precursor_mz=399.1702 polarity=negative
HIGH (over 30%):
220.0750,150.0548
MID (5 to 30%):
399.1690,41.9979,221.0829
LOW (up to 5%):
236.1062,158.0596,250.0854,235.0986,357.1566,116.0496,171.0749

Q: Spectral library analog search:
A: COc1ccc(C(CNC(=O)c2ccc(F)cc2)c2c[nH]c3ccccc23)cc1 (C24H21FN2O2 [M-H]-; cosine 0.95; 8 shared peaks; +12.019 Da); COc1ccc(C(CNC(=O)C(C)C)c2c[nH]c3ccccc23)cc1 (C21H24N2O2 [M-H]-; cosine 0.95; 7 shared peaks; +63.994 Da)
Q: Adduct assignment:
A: [M-H]-
Q: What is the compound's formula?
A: C25H24N2O3
Q: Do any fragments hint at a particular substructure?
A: 41.9979 = cyanate
Q: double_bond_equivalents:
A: 15
Q: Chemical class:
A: Amaryllidaceae alkaloids
Q: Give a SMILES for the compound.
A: COc1ccc(C(=O)NCC(c2ccc(OC)cc2)c2c[nH]c3ccccc23)cc1
Q: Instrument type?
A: Orbitrap ID-X
Q: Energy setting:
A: NCE 30%
